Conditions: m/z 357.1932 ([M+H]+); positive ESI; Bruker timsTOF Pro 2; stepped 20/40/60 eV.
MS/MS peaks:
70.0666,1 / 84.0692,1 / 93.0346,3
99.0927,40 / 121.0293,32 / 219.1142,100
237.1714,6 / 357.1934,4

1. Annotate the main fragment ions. 237.1714 C12H21N4O+; 219.1142 C12H15N2O2+; 121.0293 C7H5O2+; 99.0927 C5H11N2+
2. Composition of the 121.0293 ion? C7H5O2+
3. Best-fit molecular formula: C19H24N4O3
4. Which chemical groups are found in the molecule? amide; phenol; tertiary amine; benzene ring; piperazine
5. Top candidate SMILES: O=C(c1ccccc1O)N1CCN(Cc2nc(C3CCCC3)no2)CC1
